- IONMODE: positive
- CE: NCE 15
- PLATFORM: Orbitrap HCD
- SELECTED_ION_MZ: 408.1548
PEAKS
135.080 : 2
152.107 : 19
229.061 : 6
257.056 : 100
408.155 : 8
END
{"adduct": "[M+H]+", "formula": "C22H21N3O5", "smiles": "COc1ccccc1CCNC(=O)Cn1nc(-c2ccc3c(c2)OCO3)ccc1=O"}
